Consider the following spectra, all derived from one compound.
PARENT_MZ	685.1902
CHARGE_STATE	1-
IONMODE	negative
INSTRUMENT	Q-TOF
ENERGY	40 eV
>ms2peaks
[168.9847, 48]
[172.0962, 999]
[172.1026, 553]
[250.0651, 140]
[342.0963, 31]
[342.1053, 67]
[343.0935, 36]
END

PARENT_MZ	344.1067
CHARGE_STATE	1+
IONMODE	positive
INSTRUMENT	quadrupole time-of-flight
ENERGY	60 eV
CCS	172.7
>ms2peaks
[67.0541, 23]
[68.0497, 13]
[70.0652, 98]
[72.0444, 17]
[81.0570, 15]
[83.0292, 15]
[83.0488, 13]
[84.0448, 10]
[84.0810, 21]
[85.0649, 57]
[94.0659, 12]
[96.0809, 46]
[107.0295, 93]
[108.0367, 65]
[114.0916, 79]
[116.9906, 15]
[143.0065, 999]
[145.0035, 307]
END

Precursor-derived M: 343.0987 from 685.1902 as [2M-H]-; 343.0994 from 344.1067 as [M+H]+.
1. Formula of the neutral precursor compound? C16H19ClFNO4
2. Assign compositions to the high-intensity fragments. from the [M+H]+ precursor, 143.0065 C7H5ClF+; 114.0916 C6H12NO+; 108.0367 C7H5F+; 107.0295 C7H4F+; 70.0652 C4H8N+
3. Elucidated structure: O=C(O)CCN(CC1CCCO1)C(=O)Cc1c(F)cccc1Cl
